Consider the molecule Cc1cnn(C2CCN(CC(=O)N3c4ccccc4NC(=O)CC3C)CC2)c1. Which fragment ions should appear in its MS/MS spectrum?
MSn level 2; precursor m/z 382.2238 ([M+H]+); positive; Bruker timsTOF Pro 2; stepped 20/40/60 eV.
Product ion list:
[96.0817, 27] <C6H10N+>, [131.0612, 2] <C8H7N2+>, [135.0925, 8] <C8H11N2+>, [147.0926, 6] <C9H11N2+>, [157.0771, 6] <C10H9N2+>, [175.0875, 4] <C10H11N2O+>, [178.1348, 11] <C10H16N3+>, [189.1033, 3] <C11H13N2O+>, [217.0978, 4] <C12H13N2O2+>, [246.1246, 3] <C13H16N3O2+>, [300.1715, 21] <C17H22N3O2+>, [382.2245, 100] <C21H28N5O2+>
